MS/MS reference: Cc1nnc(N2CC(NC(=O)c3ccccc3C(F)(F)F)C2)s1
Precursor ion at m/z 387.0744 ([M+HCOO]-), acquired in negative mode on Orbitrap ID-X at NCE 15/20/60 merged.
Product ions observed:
Tall (>30%): m/z 145.026, 341.068 [C14H12F3N4OS-]
Medium (5-30%): m/z 44.998, 195.034
Short (<5%): m/z 41.998 [CNO-], 57.975, 94.040, 167.039, 189.016
